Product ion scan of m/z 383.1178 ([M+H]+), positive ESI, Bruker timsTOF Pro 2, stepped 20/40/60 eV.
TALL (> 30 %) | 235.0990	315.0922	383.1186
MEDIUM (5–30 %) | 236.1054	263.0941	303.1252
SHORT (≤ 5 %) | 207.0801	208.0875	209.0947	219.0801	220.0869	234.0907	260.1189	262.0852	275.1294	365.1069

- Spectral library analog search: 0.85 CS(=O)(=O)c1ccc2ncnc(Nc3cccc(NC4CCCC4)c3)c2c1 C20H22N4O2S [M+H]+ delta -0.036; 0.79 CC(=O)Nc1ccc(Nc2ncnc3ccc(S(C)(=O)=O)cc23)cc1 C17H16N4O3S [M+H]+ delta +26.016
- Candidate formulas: C19H18N4O3S (+1.5 ppm), C14H19ClN8OS (+3.7 ppm), C12H21F3O10 (+4.8 ppm), C11H23ClN8OS2 (-5.1 ppm); 152 CHNOPSFCl formulas within 10 ppm
- MolecularFormula: C19H18N4O3S
- Which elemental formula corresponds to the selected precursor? C19H19N4O3S+
- Assign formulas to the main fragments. 315.0922 C15H15N4O2S+; 303.1252 C18H15N4O+; 275.1294 C17H15N4+; 263.0941 C15H11N4O+; 235.0990 C14H11N4+
- SMILES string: CS(=O)(=O)c1ccc2ncnc(Nc3cccc(NC(=O)C4CC4)c3)c2c1
